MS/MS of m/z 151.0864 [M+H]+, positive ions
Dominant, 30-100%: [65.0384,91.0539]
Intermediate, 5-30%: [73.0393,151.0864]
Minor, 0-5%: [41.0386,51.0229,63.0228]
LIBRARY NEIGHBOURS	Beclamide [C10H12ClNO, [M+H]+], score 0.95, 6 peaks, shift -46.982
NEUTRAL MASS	150.0793
FORMULA	C8H10N2O
DIAGNOSTIC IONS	91.0539 = benzyl/tropylium
CLASS	Benzenoids > Benzene and substituted derivatives
SMILES	NC(=O)NCc1ccccc1
NAME	Benzylurea
INSTRUMENT	Orbitrap ID-X, MSn scans merged into one pseudo-MS2
COLLISION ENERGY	merged NCE 15/20/40/60
